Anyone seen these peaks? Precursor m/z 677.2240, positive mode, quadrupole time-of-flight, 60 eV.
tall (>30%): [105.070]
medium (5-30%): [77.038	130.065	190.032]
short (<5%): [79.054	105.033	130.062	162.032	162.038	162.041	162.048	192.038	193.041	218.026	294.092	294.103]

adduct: [2M+H]+
formula: C19H18N2O2S
fragments: 190.032 C10H8NOS+; 105.070 C8H9+; 77.038 C6H5+
diagnostic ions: 77.038 = phenyl
smiles: c1(-c2cn(CC(=O)NCc3ccccc3C)c(=O)s2)ccccc1
